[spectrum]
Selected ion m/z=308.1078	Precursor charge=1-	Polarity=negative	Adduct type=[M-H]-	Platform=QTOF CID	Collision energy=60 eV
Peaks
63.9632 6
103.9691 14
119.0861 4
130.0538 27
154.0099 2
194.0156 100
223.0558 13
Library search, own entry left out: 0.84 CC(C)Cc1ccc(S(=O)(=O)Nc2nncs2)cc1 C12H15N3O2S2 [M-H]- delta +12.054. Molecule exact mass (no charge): 309.1147. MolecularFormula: C14H19N3O3S. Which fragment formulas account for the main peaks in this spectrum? 119.0861 C9H11-, 63.9632 O2S-. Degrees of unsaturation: 7. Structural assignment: n1nc(CCC)oc1NS(=O)(=O)c1ccc(CCC)cc1.
